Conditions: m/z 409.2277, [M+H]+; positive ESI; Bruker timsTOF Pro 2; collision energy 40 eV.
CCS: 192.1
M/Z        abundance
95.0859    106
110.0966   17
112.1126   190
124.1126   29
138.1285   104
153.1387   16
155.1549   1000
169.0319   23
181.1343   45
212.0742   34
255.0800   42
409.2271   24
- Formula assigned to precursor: C20H33N4O3S+
- What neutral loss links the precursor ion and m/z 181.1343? C10H16N2O2S
- Formula: C20H32N4O3S
- What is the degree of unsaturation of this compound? 7
- Structural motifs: tertiary amine; sulfonamide; urea; benzene ring; piperidine; pyrrolidine
- Elucidated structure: CC(NC(=O)N1CCCC12CCN(C)CC2)c1cccc(S(=O)(=O)N(C)C)c1
